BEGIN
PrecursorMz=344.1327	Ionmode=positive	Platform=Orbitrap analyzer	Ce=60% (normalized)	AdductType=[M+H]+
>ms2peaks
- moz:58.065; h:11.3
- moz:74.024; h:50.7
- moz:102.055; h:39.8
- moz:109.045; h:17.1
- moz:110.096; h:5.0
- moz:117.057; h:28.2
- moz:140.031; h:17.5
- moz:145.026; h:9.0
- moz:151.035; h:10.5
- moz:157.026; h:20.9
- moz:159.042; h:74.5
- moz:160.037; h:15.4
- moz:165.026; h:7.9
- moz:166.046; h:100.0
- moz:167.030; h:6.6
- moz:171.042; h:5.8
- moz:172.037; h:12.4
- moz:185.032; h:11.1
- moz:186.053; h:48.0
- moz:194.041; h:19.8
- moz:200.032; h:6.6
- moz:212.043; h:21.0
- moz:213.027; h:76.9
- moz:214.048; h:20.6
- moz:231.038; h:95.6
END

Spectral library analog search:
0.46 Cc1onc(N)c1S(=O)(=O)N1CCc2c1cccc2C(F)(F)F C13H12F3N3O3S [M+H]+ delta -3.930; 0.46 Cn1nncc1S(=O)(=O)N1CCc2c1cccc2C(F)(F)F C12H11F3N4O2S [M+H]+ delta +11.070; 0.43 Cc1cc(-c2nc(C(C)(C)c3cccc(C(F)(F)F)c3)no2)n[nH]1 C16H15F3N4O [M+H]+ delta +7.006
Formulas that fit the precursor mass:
C14H16F3N5O2 (-0.5 ppm), C13H27Cl2N3OS (+0.7 ppm), C15H21NO8 (-3.8 ppm); 30 CHNOPSFCl formulas within 5 ppm
Which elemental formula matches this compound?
C14H16F3N5O2
Annotation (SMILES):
CCOCCCNC(=O)c1nnn(-c2ccc(C(F)(F)F)cc2)n1
